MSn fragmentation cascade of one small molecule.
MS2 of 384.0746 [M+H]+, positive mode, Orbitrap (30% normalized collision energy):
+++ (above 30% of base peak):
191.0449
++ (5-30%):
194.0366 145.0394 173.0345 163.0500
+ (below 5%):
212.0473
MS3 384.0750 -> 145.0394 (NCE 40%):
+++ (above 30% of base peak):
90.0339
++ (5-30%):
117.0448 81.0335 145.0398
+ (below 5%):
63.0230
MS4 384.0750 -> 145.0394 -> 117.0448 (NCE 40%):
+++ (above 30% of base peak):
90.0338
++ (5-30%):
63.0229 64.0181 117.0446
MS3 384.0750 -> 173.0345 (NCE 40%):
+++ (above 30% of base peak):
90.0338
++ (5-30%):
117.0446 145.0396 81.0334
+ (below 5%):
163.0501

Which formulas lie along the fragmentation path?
C19H15ClN3O4+ -(C11H10ClNO3)-> C8H5N2O+ -(CO)-> C7H5N2+
C19H15ClN3O4+ -(C10H10ClNO2)-> C9H5N2O2+
Q: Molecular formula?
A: C19H14ClN3O4
Q: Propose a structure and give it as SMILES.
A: O=C(OC1CCN(c2ccccc2Cl)C1=O)c1n[nH]c(=O)c2ccccc12
